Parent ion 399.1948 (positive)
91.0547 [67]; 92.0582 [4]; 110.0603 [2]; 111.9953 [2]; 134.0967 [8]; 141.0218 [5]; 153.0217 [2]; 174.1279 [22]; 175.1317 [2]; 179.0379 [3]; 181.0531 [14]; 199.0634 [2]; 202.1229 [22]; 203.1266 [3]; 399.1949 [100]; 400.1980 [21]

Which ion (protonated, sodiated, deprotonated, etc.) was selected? [M+H]+. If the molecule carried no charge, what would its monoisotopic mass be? 398.1873. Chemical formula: C22H27ClN4O. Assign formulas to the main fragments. 202.1229 C13H16NO+; 174.1279 C12H16N+; 91.0547 C7H7+. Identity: 1-benzyl-N-[1-(3-chloropyridin-2-yl)pyrrolidin-3-yl]piperidine-3-carboxamide. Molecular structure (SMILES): O=C(NC1CCN(c2ncccc2Cl)C1)C1CCCN(Cc2ccccc2)C1. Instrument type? Bruker timsTOF Pro 2. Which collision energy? stepped 20/40/60 eV. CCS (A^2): 199.5.
